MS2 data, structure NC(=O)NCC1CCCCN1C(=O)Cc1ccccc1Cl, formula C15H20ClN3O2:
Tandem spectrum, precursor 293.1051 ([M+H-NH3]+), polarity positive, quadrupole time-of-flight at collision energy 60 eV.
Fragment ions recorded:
Major (above 30% of base peak): 125.0158 | Moderate (5-30%): 89.0388, 96.0812, 98.0967, 98.9999, 141.1032 | Minor (below 5%): 79.0540, 81.0701, 85.0401
